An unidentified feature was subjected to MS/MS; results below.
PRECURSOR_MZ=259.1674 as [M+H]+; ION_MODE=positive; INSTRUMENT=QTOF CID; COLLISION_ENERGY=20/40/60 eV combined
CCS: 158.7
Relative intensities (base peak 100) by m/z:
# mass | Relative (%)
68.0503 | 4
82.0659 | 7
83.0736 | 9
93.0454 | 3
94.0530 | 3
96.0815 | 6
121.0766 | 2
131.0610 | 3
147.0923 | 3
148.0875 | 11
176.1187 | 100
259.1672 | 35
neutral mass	258.1593
fragments	176.1187 C10H14N3+; 148.0875 C8H10N3+; 83.0736 C5H9N+
formula	C13H18N6
rdbe	8
smiles	Cc1nc(C2CCCCN2Cc2ncccn2)n[nH]1
